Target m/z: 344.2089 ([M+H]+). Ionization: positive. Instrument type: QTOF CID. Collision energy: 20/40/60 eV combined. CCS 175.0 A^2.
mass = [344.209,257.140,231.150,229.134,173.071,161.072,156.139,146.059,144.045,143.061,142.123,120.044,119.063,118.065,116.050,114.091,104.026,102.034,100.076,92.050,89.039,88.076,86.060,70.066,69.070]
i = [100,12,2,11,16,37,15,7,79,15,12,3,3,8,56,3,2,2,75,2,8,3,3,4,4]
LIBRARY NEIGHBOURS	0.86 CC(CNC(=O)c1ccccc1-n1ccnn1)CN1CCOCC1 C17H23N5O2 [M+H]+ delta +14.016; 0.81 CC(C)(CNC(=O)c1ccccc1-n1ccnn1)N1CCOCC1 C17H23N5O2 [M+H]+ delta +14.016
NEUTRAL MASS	343.2008
FORMULA	C18H25N5O2
PRECURSOR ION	C18H26N5O2+
FRAGMENTS	257.140 C14H17N4O+, 156.139 C9H18NO+, 142.123 C8H16NO+, 116.050 C8H6N+, 100.076 C5H10NO+
SMILES	CC(C)C(CNC(=O)c1ccccc1-n1ccnn1)N1CCOCC1
